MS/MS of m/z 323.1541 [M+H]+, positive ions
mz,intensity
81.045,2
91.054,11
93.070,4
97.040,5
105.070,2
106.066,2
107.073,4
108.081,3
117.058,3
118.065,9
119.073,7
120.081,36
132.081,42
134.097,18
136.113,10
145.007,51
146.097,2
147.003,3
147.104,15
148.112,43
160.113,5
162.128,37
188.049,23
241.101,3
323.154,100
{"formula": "C15H22N4O2S", "fragments": "162.128 C11H16N+, 148.112 C10H14N+, 147.104 C10H13N+, 145.007 C4H5N2O2S+, 134.097 C9H12N+, 132.081 C9H10N+, 120.081 C8H10N+, 91.054 C7H7+", "name": "N-{2-[ethyl(3-methylphenyl)amino]ethyl}-1-methyl-1H-pyrazole-4-sulfonamide", "smiles": "CCN(CCNS(=O)(=O)c1cnn(C)c1)c1cccc(C)c1", "instrument": "Bruker timsTOF Pro 2", "collision_energy": "20/40/60 eV combined", "ccs": "175.7"}
